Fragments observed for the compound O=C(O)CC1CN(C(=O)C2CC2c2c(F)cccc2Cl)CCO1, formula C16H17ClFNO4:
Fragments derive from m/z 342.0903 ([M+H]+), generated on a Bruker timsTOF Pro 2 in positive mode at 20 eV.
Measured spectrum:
strong (>30%): 146.0821 [C6H12NO3+] 197.0173 [C10H7ClFO+] 342.0908 [C16H18ClFNO4+]
medium (5-30%): 128.0712 [C6H10NO2+] 282.0691 [C14H14ClFNO2+] 324.0816 [C16H16ClFNO3+]
weak (<5%): 162.0486 169.0218 [C9H7ClF+]
